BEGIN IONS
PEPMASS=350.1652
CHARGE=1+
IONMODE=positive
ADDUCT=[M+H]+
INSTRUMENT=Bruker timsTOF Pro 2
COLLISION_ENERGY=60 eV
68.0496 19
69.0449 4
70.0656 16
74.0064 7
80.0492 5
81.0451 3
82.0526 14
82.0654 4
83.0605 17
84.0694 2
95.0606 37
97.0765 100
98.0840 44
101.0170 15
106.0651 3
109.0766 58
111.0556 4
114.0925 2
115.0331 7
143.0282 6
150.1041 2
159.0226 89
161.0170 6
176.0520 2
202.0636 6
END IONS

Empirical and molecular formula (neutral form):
C16H23N5O2S
Structure, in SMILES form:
Cc1nc(S(=O)(=O)N2CCN(CCc3ccncc3)CC2)cn1C
